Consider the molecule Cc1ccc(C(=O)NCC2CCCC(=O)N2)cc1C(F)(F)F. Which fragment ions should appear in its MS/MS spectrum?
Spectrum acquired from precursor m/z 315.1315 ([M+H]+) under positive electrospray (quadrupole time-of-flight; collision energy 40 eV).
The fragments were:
187.037:100 159.042:28 297.120:7 109.045:3 112.076:2 240.087:2
